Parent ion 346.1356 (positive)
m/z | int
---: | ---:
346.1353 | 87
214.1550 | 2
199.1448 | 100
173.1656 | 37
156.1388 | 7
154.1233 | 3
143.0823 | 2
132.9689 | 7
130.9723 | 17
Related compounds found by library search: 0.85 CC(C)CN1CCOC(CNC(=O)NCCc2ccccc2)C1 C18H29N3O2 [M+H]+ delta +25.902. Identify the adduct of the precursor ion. [M+H]+. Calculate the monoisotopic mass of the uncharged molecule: 345.1278. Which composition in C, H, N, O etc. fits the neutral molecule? C15H24ClN3O2S. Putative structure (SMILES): C1(CNC(=O)NCc2ccc(Cl)s2)CN(CC(C)C)CCO1. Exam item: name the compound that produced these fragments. 3-[(5-chlorothiophen-2-yl)methyl]-1-{[4-(2-methylpropyl)morpholin-2-yl]methyl}urea. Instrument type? Bruker timsTOF Pro 2. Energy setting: 20 eV. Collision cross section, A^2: 176.1.
